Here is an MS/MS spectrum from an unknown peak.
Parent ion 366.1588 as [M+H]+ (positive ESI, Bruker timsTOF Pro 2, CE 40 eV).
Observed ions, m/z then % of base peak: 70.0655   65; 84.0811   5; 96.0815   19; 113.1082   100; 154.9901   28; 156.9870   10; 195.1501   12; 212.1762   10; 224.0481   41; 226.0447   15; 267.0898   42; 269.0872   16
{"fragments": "267.0898 C13H16ClN2O2+, 224.0481 C11H11ClNO2+, 154.9901 C7H4ClO2+, 113.1082 C6H13N2+, 70.0655 C4H8N+", "diagnostic_ions": "84.0811 = tetrahydropyridinium (piperidine type), 70.0655 = pyrrolinium (proline/pyrrolidine immonium)", "formula": "C18H24ClN3O3", "smiles": "O=C(NC1CCN(CC(=O)N2CCCC2)CC1)c1cc(Cl)ccc1O"}
